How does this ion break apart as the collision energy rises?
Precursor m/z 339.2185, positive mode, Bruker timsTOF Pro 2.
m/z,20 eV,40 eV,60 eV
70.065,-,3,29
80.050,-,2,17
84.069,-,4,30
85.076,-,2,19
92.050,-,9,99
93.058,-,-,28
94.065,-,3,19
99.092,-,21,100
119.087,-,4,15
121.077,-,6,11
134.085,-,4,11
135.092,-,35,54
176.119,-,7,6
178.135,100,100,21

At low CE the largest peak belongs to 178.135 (C10H16N3+); by high CE, 99.092 (C5H11N2+) is largest.
By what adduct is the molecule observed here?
[M+H]+
Give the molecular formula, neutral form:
C20H26N4O
Q: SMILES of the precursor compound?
Cc1cccc(CCNC(=O)N2CCN(Cc3ccccn3)CC2)c1
Proposed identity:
N-[2-(3-methylphenyl)ethyl]-4-[(pyridin-2-yl)methyl]piperazine-1-carboxamide
